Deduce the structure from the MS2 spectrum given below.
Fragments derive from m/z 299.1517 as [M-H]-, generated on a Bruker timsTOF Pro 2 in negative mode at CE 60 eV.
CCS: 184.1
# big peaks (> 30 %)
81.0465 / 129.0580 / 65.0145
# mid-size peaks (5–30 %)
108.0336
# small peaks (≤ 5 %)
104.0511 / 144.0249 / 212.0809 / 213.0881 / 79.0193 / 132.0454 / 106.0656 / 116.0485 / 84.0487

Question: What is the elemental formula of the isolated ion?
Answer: C16H19N4O2-
Question: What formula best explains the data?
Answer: C16H20N4O2
Question: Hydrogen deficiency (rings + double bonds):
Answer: 9
Question: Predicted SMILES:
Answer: Cc1cc(C(=O)Nc2ccc(CN3CCOCC3)cc2)[nH]n1
